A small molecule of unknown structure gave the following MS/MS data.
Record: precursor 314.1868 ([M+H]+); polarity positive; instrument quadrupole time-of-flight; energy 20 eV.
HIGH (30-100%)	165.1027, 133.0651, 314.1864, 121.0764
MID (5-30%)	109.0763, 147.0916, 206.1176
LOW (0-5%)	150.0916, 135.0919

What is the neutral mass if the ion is [M+H]+? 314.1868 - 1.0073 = 313.1795 Da.
Formula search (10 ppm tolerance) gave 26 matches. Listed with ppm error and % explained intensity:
C18H23N3O2 +1.6 ppm, 100%
C15H24FN3O3 -2.1 ppm, 100%
C13H24ClN7 +4.3 ppm, 100%
Candidates C18H23N3O2 and C13H24ClN7 share identical fragment coverage; final call C18H23N3O2 (+1.6 ppm, RDBE 9).
How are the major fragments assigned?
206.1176 C12H16NO2+, loss of C6H8N2
165.1027 C9H13N2O+, loss of C9H11NO
147.0916 C9H11N2+, loss of C9H13NO2
133.0651 C9H9O+, loss of C9H15N3O
121.0764 C7H9N2+, loss of C11H15NO2
109.0763 C6H9N2+, loss of C12H15NO2
Note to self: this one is O1CCC(NC(=O)c2c(C)cccc2C)CC1c1ccnn1C, C18H23N3O2.
